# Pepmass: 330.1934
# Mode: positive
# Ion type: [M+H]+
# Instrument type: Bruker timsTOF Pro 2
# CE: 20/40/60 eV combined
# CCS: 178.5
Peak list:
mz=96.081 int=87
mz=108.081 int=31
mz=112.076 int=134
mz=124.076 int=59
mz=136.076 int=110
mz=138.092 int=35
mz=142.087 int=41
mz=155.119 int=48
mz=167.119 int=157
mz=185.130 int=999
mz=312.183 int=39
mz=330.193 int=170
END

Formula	C17H23N5O2
Smiles	CNC(=O)CC1(O)CCCN(Cc2nncn2-c2ccccc2)C1
Name	2-{3-hydroxy-1-[(4-phenyl-4H-1,2,4-triazol-3-yl)methyl]piperidin-3-yl}-N-methylacetamide
